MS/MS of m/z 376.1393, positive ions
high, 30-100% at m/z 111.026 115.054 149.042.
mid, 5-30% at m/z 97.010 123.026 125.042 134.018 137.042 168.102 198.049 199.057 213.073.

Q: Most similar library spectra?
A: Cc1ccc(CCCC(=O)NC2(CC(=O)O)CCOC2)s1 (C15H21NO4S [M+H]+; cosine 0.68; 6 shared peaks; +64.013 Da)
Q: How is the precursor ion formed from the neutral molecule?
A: [M+H]+
Q: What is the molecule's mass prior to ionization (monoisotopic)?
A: 375.1327
Q: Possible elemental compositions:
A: C16H21F3N3O2P (-0.9 ppm), C20H25NO2S2 (-1.7 ppm), C13H27Cl2N3O5 (-2.0 ppm), C13H30NO5PS2 (+4.6 ppm), C12H18FN7O6 (+4.7 ppm); 48 CHNOPSFCl formulas within 5 ppm
Q: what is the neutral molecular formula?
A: C20H25NO2S2
Q: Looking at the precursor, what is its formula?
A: C20H26NO2S2+
Q: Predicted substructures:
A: carboxylic acid; tertiary amine; piperidine; thiophene
Q: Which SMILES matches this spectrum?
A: Cc1ccsc1C(=CCCN1CCCC(C(=O)O)C1)c1sccc1C
Q: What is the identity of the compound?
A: tiagabine
Q: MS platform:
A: Orbitrap ID-X
Q: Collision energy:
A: 60% (normalized)
